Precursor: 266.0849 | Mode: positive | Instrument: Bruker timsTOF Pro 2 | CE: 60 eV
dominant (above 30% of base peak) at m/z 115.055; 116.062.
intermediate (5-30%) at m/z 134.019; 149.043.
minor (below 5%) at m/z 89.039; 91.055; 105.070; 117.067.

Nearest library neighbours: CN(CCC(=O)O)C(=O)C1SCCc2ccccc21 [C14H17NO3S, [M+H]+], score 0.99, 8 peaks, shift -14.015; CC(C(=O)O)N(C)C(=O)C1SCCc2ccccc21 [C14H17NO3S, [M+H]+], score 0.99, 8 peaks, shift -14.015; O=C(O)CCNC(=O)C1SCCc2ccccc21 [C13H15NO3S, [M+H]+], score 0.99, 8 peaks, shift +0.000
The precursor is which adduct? [M+H]+
Candidate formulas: C13H15NO3S (+1.4 ppm), C8H16ClN5OS (+4.6 ppm), C14H8FN5 (+4.7 ppm); 20 CHNOPSFCl formulas within 10 ppm
Identify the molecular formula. C13H15NO3S
Give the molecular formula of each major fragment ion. 149.043 C9H9S+, 134.019 C8H6S+, 115.055 C9H7+
Structure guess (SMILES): CN(CC(=O)O)C(=O)C1SCCc2ccccc21
